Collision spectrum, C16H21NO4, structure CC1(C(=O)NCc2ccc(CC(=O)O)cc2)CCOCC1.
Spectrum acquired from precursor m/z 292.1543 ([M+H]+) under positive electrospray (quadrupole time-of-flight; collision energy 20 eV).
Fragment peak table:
Peak, mass, INTENSITY, ion
1, 81.071, 63, C6H9+
2, 99.081, 690, C6H11O+
3, 107.050, 50, C7H7O+
4, 127.076, 27, C7H11O2+
5, 142.087, 57, C7H12NO2+
6, 144.103, 37, C7H14NO2+
7, 149.060, 1000, C9H9O2+
8, 292.155, 285, C16H22NO4+
